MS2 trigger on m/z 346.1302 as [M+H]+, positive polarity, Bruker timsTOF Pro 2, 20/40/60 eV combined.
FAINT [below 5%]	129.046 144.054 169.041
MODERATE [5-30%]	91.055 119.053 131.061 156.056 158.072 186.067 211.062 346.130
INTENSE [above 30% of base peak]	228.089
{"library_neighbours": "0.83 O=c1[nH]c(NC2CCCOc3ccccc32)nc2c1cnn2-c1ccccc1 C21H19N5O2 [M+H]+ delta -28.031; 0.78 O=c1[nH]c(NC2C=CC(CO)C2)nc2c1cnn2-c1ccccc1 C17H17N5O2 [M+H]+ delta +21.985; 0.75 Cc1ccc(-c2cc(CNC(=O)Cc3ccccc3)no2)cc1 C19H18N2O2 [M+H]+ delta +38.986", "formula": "C19H15N5O2", "diagnostic_ions": "91.055 = benzyl/tropylium", "groups": "benzene ring, pyrazole, pyrimidine", "name": "6-[(2,3-dihydro-1-benzofuran-3-yl)amino]-1-phenyl-1H,4H,5H-pyrazolo[3,4-d]pyrimidin-4-one", "smiles": "O=c1[nH]c(NC2COc3ccccc32)nc2c1cnn2-c1ccccc1"}
